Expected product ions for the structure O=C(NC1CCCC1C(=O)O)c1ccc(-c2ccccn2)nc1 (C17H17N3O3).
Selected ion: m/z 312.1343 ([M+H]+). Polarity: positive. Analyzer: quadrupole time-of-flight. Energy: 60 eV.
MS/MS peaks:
104.0496 | 23; 128.0498 | 21; 130.0653 | 23; 155.0607 | 100 (C10H7N2+); 156.0681 | 73 (C10H8N2+); 182.0717 | 65 (C11H8N3+); 200.0824 | 21 (C11H10N3O+); 226.0615 | 19
Ion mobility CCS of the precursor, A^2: 176.3
